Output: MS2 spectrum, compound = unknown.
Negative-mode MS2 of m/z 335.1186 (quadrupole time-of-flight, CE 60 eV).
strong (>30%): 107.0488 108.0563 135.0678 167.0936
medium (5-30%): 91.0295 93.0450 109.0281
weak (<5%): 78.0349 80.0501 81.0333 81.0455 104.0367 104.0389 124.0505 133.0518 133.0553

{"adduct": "[M-H]-", "neutral_mass": "336.1256", "precursor_ion": "C15H19N4O3S-", "fragments": "167.0936 C7H11N4O-; 135.0678 C6H7N4-; 108.0563 C5H6N3-; 93.0450 C5H5N2-; 91.0295 C5H3N2-; 80.0501 C5H6N-", "formula": "C15H20N4O3S", "rdbe": "8", "groups": "methoxy, sulfonamide, benzene ring, pyrrolidine", "smiles": "COC1CN(S(=O)(=O)Cc2ccc(C)cc2)CC1c1c[nH]nn1"}
